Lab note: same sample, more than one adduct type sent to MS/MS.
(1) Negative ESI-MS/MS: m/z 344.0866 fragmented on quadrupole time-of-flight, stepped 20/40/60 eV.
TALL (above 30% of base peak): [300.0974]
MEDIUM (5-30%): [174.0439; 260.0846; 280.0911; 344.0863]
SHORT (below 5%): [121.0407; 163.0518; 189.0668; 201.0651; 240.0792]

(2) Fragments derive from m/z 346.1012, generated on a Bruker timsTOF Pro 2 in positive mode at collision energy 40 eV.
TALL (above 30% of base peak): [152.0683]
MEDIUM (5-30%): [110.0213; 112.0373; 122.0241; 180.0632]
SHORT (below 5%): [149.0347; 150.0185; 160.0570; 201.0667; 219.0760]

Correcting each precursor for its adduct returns 345.0939 from 344.0866 as [M-H]-, 345.0939 from 346.1012 as [M+H]+.
Anyone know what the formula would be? C14H14F3N3O4. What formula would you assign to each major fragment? from the [M-H]- precursor, 300.0974 C13H13F3N3O2-; 260.0846 C13H11FN3O2-; 189.0668 C10H9N2O2-; 174.0439 C9H6N2O2-; 163.0518 C8H7N2O2-. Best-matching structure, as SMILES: O=C(O)c1ccc(C(=O)NC2CCCN(CC(F)(F)F)C2=O)nc1.
